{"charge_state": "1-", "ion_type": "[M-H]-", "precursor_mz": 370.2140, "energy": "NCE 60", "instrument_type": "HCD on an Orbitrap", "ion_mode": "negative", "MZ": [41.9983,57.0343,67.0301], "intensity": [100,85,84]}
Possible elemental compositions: C12H31FN7O3P (+0.7 ppm), C21H29N3O3 (+1.0 ppm), C14H35ClN5O2P (-1.1 ppm), C18H36ClF2NS (-3.3 ppm); 20 CHNOPSFCl formulas within 5 ppm
Top-ranked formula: C21H29N3O3
Signature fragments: 41.9983 = cyanate
Structure, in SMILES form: CC(C)OCc1ccccc1CC(=O)NC1CC(Cn2cccn2)CC1O
